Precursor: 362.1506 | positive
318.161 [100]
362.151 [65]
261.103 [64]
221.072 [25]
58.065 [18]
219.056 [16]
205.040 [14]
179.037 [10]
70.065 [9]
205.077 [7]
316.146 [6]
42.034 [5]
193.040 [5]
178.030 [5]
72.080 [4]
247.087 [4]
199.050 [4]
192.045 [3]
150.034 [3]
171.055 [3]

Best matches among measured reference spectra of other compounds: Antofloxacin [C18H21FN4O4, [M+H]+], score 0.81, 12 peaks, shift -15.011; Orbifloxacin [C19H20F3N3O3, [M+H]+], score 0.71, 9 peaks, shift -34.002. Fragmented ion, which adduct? [M+H]+. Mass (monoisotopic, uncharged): 361.1438. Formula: C18H20FN3O4. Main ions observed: 318.161 C17H21FN3O2+; 261.103 C14H14FN2O2+; 221.072 C11H10FN2O2+; 219.056 C11H8FN2O2+; 58.065 C3H8N+. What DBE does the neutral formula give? 10. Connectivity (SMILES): CC1COc2c(N3CCN(C)CC3)c(F)cc3c(=O)c(C(=O)O)cn1c23. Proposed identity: Levofloxacin. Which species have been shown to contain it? Streptomyces hygroscopicus. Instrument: Orbitrap ID-X. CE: stepped or merged NCE 20/30/60.
